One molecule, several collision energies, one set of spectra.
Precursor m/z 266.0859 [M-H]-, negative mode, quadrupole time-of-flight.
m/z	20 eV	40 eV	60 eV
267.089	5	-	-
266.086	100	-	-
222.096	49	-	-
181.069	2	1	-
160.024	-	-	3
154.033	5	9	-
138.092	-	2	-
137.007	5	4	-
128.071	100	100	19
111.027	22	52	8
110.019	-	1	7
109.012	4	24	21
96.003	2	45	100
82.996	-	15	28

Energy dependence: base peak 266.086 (C13H16NO3S-) at low CE -> 96.003 (C5H4S-) at high CE.
Annotate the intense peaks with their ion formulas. 222.096 C12H16NOS-, 128.071 C6H10NO2-, 111.027 C6H7S-, 109.012 C6H5S-, 96.003 C5H4S-, 82.996 C4H3S-. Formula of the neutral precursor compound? C13H17NO3S. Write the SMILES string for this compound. CC(NC(=O)CCc1ccsc1)(C(=O)O)C1CC1.
